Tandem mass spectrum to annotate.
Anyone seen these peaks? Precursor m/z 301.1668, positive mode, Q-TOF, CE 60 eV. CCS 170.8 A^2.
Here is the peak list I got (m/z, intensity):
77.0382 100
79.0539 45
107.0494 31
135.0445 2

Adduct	[M+H]+
Formula	C16H20N4O2
Smiles	Cc1nc(C2CCCCN2C(=O)c2ccoc2C2CC2)n[nH]1
